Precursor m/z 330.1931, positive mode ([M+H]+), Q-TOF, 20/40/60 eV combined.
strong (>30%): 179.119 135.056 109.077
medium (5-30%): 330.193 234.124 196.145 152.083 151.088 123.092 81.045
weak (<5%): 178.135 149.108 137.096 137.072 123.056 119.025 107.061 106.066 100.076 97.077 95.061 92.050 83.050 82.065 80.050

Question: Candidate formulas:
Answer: C17H23N5O2 (+2.0 ppm), C12H24ClN9 (+4.6 ppm), C12H21F2N9 (-9.0 ppm); 26 CHNOPSFCl formulas within 10 ppm
Question: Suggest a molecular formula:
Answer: C17H23N5O2
Question: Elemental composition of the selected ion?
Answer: C17H24N5O2+
Question: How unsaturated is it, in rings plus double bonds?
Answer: 9
Question: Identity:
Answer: 3-[(2R,3S)-2-(1-ethyl-1H-pyrazol-4-yl)oxan-3-yl]-1-(6-methylpyridin-3-yl)urea
Question: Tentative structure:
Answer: CCn1cc(C2OCCCC2NC(=O)Nc2ccc(C)nc2)cn1
